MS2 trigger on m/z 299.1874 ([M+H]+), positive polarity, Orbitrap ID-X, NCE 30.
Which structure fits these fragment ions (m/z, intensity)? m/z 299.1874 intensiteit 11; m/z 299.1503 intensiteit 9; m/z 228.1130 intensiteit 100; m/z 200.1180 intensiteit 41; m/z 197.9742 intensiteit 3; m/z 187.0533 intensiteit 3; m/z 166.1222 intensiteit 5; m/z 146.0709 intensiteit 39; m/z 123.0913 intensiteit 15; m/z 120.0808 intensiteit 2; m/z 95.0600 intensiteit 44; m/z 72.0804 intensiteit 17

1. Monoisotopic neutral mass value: 298.1794
2. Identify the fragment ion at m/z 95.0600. C5H7N2+
3. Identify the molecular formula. C17H22N4O
4. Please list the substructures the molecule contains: amide, aniline nitrogen, nitrile, pyridine, piperidine, pyrrolidine
5. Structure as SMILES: Cc1ccc(C#N)c(N2CCC(C(=O)N3CCCC3)CC2)n1
